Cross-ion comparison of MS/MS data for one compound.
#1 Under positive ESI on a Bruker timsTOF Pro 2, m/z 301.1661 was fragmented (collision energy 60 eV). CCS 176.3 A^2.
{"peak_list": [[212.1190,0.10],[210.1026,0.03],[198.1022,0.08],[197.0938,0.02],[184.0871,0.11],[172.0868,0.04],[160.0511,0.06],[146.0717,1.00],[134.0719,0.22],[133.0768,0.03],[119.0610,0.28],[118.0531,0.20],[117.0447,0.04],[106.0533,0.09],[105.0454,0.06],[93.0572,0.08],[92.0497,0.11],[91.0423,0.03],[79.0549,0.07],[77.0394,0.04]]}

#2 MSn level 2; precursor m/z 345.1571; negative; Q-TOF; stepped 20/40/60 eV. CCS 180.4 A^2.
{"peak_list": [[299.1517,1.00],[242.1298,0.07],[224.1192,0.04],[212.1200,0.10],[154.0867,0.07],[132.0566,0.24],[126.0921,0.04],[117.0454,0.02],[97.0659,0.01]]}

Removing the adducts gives 300.1588 from 301.1661 as [M+H]+; 300.1589 from 345.1571 as [M+HCOO]-.
Which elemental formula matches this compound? C16H20N4O2
Assign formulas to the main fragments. from the [M+HCOO]- precursor, 299.1517 C16H19N4O2-; 242.1298 C14H16N3O-; 212.1200 C13H14N3-; 154.0867 C8H12NO2-; 132.0566 C7H6N3-
SMILES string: CNC(=O)C12CCOCC1CN(c1cc(C)ncc1C#N)C2
Proposed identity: 2-(5-cyano-2-methylpyridin-4-yl)-N-methyl-octahydropyrano[3,4-c]pyrrole-7a-carboxamide
